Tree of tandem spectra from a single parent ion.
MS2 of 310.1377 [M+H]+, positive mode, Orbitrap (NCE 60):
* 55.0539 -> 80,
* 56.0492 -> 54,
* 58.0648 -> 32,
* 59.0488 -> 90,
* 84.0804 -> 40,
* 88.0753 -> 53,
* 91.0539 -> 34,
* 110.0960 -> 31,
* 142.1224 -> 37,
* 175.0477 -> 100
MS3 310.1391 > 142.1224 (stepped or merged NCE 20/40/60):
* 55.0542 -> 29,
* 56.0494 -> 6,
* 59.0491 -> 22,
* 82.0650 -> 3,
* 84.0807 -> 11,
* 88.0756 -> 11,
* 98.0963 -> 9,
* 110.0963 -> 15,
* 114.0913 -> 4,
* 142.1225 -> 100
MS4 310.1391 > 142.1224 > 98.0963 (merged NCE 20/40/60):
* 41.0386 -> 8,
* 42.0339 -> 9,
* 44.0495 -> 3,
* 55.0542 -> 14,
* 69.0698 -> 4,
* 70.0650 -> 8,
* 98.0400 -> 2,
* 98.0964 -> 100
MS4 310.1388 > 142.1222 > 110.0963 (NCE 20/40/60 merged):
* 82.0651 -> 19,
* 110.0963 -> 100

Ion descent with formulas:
C15H21FN3OS+ -(C7H5FN2S)-> C8H16NO+ -(C2H4O)-> C6H12N+
C15H21FN3OS+ -(C7H5FN2S)-> C8H16NO+ -(CH4O)-> C7H12N+
Anyone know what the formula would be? C15H20FN3OS. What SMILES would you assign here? COCCN1CCC(Nc2nc3cccc(F)c3s2)CC1.
